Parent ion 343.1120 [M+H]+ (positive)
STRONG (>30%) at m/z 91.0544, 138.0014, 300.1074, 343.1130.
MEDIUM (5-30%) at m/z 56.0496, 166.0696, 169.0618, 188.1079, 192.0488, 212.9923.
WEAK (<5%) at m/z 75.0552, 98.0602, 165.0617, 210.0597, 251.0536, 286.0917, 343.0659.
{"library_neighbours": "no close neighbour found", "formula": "C18H18N2O3S", "smiles": "O=C(OCc1ccccc1)C1=C(C)N(C)C(=O)NC1c1ccsc1", "instrument": "Orbitrap ID-X", "collision_energy": "20% (normalized)"}
